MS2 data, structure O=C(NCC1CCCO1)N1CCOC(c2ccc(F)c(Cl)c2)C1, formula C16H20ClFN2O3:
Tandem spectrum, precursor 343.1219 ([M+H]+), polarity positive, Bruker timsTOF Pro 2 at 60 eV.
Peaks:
101.040 (224)
102.047 (307)
109.046 (274) <C7H6F+>
121.046 (218) <C8H6F+>
133.045 (170) <C9H6F+>
134.053 (305) <C9H7F+>
135.049 (378) <C8H6FN+>
136.056 (543) <C8H7FN+>
137.065 (866) <C8H8FN+>
143.006 (999) <C7H5ClF+>
146.054 (411) <C10H7F+>
148.056 (940) <C9H7FN+>
155.006 (300) <C8H5ClF+>
157.023 (202) <C8H7ClF+>
161.064 (379) <C10H8FN+>
162.071 (364)
169.008 (150)
171.025 (425)
180.003 (524) <C9H4ClFN+>
196.033 (255) <C10H8ClFN+>
